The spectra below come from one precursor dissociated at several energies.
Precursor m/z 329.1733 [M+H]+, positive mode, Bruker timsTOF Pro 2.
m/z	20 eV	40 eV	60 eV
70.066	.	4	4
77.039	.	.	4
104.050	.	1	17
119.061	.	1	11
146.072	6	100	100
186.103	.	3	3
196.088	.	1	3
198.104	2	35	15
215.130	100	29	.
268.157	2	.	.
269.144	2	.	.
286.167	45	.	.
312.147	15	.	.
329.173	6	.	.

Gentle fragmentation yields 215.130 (C12H15N4+) as the main ion, while stronger fragmentation makes 146.072 (C8H8N3+) the main ion.
formula: C16H20N6O2
smiles: CC(NC(N)=O)C(=O)N1CCCC1c1nc(-c2ccccc2)n[nH]1
